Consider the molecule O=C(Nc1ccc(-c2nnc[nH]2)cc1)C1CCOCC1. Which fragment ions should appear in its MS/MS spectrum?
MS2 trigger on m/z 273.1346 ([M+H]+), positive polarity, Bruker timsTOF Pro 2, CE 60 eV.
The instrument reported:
strong (> 30 %): 134.0718 92.0501 [C6H6N+] 119.0609 161.0828 [C8H9N4+] 107.0611 118.0531 133.0635
medium (5–30 %): 132.0564 106.0659 [C7H8N+] 105.0454 120.0452 [C7H6NO+] 159.0674 [C8H7N4+] 160.0753 [C10H10NO+] 65.0396 [C5H5+] 117.0453 90.0345 [C6H4N+]
CCS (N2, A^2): 173.8
